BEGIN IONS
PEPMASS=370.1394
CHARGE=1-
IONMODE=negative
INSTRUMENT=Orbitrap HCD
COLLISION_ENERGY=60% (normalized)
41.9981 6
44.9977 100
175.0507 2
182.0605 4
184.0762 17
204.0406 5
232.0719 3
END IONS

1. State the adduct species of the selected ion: [M+HCOO]-
2. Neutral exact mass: 325.1426
3. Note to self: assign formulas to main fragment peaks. 204.0406 C9H6N3O3-; 184.0762 C12H10NO-; 182.0605 C12H8NO-; 41.9981 CNO-
4. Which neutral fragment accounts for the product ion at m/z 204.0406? C10H14O2
5. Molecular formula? C18H19N3O3
6. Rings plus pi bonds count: 11
7. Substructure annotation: amide, benzene ring, pyridine
8. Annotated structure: CNC(=O)c1cc(C(=O)NC2CC2)cn(Cc2ccccc2)c1=O
